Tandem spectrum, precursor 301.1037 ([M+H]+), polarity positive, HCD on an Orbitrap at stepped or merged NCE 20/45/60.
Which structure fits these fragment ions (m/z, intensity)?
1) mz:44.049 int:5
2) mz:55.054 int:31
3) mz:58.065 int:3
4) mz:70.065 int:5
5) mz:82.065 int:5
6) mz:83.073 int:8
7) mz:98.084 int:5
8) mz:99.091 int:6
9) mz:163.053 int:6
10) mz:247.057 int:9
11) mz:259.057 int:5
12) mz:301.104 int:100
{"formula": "C13H20N2O2S2", "smiles": "O=S(=O)(c1cccs1)N1CCCN(C2CCC2)CC1"}
